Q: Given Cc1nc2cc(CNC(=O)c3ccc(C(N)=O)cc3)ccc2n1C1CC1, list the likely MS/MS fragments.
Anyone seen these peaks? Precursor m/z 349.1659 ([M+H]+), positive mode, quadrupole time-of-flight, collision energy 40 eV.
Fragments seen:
major [> 30 %]: 105.0341,185.1080,349.1656
moderate [5–30 %]: 145.0769,148.0400,160.0875,170.0848,332.1396
Collision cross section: 179.1
